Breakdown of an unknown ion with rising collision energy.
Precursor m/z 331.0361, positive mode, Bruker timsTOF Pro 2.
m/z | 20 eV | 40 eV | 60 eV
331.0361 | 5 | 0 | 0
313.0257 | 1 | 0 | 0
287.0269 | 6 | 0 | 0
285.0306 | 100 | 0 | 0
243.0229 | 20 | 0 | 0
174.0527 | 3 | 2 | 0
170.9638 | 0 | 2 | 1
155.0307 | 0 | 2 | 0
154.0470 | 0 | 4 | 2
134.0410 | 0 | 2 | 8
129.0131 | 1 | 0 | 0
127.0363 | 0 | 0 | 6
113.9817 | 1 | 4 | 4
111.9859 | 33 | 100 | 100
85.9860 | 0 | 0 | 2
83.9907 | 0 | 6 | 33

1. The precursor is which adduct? [M+H]+
2. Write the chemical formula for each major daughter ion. 285.0306 C12H8F3N2OS+; 83.9907 C3H2NS+
3. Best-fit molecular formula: C13H9F3N2O3S
4. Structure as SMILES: O=C(NC(C(=O)O)c1ccccc1C(F)(F)F)c1cscn1
